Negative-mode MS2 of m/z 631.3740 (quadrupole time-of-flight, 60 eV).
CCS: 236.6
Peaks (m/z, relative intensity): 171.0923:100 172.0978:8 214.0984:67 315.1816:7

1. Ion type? [2M-H]-
2. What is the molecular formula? C17H24N4O2
3. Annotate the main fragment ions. 315.1816 C17H23N4O2-; 214.0984 C12H12N3O-; 171.0923 C11H11N2-
4. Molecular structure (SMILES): CC(C)C(NC(=O)N1CCCC(O)C1)c1nc2ccccc2[nH]1
5. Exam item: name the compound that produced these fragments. N-[1-(1H-1,3-benzodiazol-2-yl)-2-methylpropyl]-3-hydroxypiperidine-1-carboxamide
